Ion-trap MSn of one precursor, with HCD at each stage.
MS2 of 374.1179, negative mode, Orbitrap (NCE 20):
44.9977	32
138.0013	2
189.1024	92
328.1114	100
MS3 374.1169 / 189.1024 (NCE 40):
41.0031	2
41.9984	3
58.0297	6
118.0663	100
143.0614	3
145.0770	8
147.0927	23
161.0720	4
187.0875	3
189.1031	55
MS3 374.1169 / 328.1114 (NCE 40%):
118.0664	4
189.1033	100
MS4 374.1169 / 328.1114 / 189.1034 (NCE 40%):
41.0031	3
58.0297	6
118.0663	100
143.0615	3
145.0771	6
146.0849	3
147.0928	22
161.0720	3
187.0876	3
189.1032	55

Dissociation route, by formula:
C18H20N3O4S-, minus C7H7NO3S gives C11H13N2O-
C18H20N3O4S-, minus CH2O2 gives C17H18N3O2S-, minus C6H5NOS gives C11H13N2O-
Adduct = [M+HCOO]-
Formula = C17H19N3O2S
Smiles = C(=O)(NCc1cccs1)Nc1ccc2c(c1)CN(C(C)=O)CC2
